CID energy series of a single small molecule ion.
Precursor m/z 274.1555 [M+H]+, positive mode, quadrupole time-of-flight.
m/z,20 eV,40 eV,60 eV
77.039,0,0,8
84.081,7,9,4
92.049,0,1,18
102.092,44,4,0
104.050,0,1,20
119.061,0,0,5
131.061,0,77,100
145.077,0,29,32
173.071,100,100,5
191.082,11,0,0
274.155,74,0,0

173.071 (C10H9N2O+) is most intense at low collision energy but is overtaken by 131.061 (C8H7N2+) at high collision energy.
Fragments: 173.071 C10H9N2O+, 145.077 C9H9N2+, 131.061 C8H7N2+, 104.050 C7H6N+, 102.092 C5H12NO+, 92.049 C6H6N+
Formula: C15H19N3O2
Smiles: C(CC(=O)N1CCCC(O)C1)c1nc2ccccc2[nH]1
